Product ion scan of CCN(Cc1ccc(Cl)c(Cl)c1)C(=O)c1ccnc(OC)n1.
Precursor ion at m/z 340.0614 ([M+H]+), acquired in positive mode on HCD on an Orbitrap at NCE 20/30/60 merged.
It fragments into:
{"mz_array": [111.0551,122.9994,124.0072,158.9762,202.0186,340.0612], "intensity_array": [97,106,28,1000,20,58], "annotation": ["C5H7N2O+","C7H4Cl+","C7H5Cl+","C7H5Cl2+","C9H10Cl2N+","C15H16Cl2N3O2+"]}
